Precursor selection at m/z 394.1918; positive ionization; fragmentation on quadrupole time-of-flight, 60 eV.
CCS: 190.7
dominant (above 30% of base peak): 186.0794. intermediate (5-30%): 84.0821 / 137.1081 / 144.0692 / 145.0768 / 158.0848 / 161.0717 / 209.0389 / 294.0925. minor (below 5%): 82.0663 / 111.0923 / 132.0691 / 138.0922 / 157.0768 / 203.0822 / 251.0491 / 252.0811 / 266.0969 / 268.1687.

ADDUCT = [M+H]+
FRAGMENTS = 294.0925 C13H16N3O3S+; 158.0848 C10H10N2+; 145.0768 C9H9N2+; 144.0692 C9H8N2+; 137.1081 C8H13N2+
FORMULA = C18H27N5O3S
SMILES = CN(C)S(=O)(=O)c1ccc2c(c1)nc(CCC(=O)NCC1CCCN1)n2C
